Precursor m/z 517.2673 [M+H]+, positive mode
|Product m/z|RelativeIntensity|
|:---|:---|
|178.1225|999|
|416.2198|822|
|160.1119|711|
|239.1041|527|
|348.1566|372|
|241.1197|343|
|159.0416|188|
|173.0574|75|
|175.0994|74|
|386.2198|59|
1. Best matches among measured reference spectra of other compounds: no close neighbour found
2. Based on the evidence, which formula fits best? C29H35F3N2O3
3. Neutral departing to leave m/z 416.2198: C4H7NO2
4. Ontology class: Benzenoids > Benzene and substituted derivatives > Trifluoromethylbenzenes
5. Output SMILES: CCc1cc(C(C)=NOCc2ccc(C3CCCCC3)c(C(F)(F)F)c2)ccc1CN1CC(C(=O)O)C1
6. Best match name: Siponimod
7. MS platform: Orbitrap ID-X
8. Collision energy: NCE 30%
